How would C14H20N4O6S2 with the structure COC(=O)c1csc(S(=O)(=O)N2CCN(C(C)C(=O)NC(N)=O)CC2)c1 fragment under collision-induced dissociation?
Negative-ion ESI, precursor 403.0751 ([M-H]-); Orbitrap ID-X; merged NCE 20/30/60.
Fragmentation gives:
mz: 41.998, int: 38 [CNO-] / mz: 64.970, int: 20 [HO2S-] / mz: 77.965, int: 31 [NO2S-] / mz: 82.996, int: 27 [C4H3S-] / mz: 96.045, int: 13 [C5H6NO-] / mz: 141.001, int: 62 [C6H5O2S-] / mz: 219.974, int: 21 [C6H6NO4S2-] / mz: 289.032, int: 20 [C10H13N2O4S2-] / mz: 317.063, int: 24 [C12H17N2O4S2-] / mz: 343.043, int: 22 [C13H15N2O5S2-] / mz: 360.069, int: 100 [C13H18N3O5S2-] / mz: 403.075, int: 27 [C14H19N4O6S2-]
